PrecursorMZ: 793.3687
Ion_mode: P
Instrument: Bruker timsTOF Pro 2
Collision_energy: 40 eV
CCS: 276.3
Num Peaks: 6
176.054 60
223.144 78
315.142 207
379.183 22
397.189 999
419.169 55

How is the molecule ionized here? [2M+H]+. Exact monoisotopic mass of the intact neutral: 396.1798. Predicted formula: C21H24N4O4. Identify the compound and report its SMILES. Cc1ccc(C(=O)N2CCC(C)(CNC(=O)c3cc(-c4ccc(C)o4)n[nH]3)C2)o1.
